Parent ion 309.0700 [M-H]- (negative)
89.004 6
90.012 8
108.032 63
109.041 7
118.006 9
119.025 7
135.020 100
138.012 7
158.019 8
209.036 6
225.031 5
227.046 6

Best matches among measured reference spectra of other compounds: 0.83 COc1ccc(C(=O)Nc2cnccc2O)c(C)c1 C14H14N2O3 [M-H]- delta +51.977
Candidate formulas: C7H18ClF2N4O3P (-0.1 ppm), C14H12F2N2O4 (+2.5 ppm), C14H15ClF4O (+8.1 ppm); 66 CHNOPSFCl formulas within 10 ppm
What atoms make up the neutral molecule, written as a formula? C14H12F2N2O4
Assigned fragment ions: 227.046 C12H7N2O3-, 209.036 C12H5N2O2-, 158.019 C7H4F2O2-, 138.012 C7H3FO2-, 135.020 C6H3N2O2-, 119.025 C6H3N2O-, 109.041 C5H5N2O-
Known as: 4-(difluoromethoxy)-N-(4-hydroxypyridin-3-yl)-3-methoxybenzamide
Canonical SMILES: COc1cc(C(=O)Nc2cnccc2O)ccc1OC(F)F
Instrument: Bruker timsTOF Pro 2
Which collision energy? 60 eV
Collision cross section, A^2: 167.3
